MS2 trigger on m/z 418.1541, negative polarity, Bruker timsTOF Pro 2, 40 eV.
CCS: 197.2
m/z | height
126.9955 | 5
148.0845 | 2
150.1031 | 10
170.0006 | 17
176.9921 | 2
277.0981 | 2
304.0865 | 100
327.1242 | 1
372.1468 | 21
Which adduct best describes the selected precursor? [M+HCOO]-
Formula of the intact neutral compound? C20H24ClN3O2
Give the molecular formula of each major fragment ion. 372.1468 C20H23ClN3O2-, 304.0865 C15H15ClN3O2-, 170.0006 C7H5ClNO2-, 150.1031 C8H12N3-, 126.9955 C6H4ClO-
What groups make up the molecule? amide; benzene ring; piperidine; pyrazole; aryl chloride
Top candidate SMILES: O=C(c1cc(Cl)ccc1OC1CCCC1)N1CCCC(c2ccn[nH]2)C1
